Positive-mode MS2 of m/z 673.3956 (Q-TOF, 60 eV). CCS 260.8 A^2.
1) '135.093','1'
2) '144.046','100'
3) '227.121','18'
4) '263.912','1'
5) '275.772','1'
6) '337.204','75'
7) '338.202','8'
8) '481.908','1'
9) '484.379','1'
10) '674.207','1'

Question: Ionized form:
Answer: [2M+H]+
Question: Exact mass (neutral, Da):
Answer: 336.1950
Question: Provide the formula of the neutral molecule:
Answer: C20H24N4O
Question: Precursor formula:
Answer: C40H49N8O2+
Question: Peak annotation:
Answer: 337.204 C20H25N4O+; 144.046 C9H6NO+
Question: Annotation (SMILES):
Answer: CC(C)c1nccn1C1CCCN(C(=O)c2ccc3cc[nH]c3c2)C1
